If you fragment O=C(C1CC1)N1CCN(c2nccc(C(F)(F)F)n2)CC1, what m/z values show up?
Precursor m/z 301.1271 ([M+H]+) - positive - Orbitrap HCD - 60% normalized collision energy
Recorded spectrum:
- intense: 69.033 [C4H5O+] 190.059 [C7H7F3N3+]
- moderate: 41.038 [C3H5+] 105.070 233.101 [C9H12F3N4+]
- faint: 44.049 [C2H6N+] 170.052 [C7H6F2N3+] 216.074 [C9H9F3N3+]
